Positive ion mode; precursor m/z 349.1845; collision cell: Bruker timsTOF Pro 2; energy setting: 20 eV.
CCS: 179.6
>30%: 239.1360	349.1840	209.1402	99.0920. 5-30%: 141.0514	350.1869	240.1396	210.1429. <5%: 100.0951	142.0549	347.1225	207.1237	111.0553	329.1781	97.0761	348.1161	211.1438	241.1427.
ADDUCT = [M+H]+
FORMULA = C18H22F2N4O
SMILES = CC(c1ccc(F)cc1F)N1CCN(Cc2nnc(C3CC3)o2)CC1
